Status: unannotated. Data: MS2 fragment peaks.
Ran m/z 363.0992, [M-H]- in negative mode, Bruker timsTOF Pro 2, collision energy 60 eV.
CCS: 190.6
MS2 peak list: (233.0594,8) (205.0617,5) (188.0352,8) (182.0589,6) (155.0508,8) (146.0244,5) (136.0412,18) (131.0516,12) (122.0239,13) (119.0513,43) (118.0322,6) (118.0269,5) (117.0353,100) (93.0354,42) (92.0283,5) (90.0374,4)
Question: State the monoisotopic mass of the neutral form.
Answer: 364.1059
Question: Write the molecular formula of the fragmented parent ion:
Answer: C20H15N2O5-
Question: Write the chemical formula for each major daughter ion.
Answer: 136.0412 C7H6NO2-, 119.0513 C8H7O-, 117.0353 C8H5O-
Question: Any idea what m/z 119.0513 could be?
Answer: C8H7O-
Question: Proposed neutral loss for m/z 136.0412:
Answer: C13H9NO3
Question: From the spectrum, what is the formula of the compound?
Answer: C20H16N2O5
Question: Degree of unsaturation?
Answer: 14
Question: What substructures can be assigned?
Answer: amide; nitro; benzene ring
Question: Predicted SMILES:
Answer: [O-][N+](=O)c1ccc(CN(C(=O)c2cc(=O)c3ccccc3o2)C2CC2)cc1
